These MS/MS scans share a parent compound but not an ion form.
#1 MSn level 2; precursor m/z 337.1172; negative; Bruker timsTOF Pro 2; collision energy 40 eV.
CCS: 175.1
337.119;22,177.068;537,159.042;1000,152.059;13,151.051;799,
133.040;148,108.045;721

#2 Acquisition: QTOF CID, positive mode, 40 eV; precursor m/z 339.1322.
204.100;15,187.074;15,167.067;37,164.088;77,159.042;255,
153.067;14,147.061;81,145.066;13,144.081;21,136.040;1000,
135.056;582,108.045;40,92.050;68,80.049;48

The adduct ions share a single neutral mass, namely 338.1245 from 337.1172 as [M-H]-; 338.1249 from 339.1322 as [M+H]+.
Give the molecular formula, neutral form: C17H17F3N2O2. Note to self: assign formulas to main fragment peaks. from the [M-H]- precursor, 177.068 C9H9N2O2-; 159.042 C8H6F3-; 151.051 C7H7N2O2-; 133.040 C7H5N2O-; 108.045 C6H6NO-. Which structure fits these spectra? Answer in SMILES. Cc1cc(=O)c(C(=O)NC(C)Cc2ccccc2C(F)(F)F)c[nH]1.
